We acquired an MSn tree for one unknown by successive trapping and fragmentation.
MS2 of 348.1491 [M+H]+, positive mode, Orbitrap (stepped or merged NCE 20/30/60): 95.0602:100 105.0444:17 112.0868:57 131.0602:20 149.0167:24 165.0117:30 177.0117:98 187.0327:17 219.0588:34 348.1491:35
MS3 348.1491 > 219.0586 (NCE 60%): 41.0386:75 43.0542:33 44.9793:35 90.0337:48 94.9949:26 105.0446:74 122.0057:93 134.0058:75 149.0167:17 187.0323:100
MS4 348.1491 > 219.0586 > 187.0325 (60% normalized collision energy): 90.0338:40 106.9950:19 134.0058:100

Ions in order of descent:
C16H22N5O2S+ -(C5H11N3O)-> C11H11N2OS+ -(CH4O)-> C10H7N2S+
Which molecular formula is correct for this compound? C16H21N5O2S. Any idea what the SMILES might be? CCCCNc1cc(C#N)ccc1S(=O)(=O)NCCc1cn[nH]c1.
